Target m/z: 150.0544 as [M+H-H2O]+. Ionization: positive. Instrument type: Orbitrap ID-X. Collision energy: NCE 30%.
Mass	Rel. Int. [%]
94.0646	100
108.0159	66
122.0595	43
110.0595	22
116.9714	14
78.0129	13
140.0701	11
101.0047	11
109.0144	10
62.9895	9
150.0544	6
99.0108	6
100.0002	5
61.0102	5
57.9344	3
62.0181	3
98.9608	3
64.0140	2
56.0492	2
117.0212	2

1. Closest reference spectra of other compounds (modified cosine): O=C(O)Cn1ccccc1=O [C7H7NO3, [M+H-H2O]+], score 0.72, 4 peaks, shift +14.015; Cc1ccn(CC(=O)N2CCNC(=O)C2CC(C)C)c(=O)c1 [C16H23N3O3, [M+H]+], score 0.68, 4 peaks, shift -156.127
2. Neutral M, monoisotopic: 167.0582
3. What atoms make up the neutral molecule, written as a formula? C8H9NO3
4. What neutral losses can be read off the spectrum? CO (carbon monoxide) to 122.0595
5. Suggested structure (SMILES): C(=O)(O)Cn1ccc(C)cc1=O
6. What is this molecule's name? (4-Methyl-2-oxo-2H-pyridin-1-yl)-acetic acid
